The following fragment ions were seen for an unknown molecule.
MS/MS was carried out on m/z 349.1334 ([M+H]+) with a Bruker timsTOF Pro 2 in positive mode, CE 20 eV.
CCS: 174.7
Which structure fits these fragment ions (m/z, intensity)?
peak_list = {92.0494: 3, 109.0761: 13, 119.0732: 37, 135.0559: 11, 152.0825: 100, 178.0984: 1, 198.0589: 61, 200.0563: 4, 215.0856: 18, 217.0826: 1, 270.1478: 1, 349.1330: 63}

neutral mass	348.1256
precursor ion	C16H21N4O3S+
formula	C16H20N4O3S
smiles	CC(NC(=O)NCc1cccnc1)c1ccccc1NS(C)(=O)=O
